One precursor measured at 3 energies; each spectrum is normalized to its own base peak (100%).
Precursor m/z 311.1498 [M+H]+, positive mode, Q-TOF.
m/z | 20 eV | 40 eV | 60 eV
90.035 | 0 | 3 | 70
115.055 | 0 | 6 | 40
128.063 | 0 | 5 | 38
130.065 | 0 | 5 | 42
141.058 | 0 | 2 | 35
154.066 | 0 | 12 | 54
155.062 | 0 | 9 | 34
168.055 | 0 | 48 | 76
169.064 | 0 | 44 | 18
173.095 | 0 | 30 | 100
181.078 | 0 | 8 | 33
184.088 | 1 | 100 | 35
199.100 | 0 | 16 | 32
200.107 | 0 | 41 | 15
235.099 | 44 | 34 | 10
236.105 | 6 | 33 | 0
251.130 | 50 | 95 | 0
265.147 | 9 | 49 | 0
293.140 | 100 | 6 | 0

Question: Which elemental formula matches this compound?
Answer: C17H18N4O2
Question: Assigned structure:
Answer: OCc1ccc(CNc2cccc(-c3nc(C4CC4)n[nH]3)c2)o1
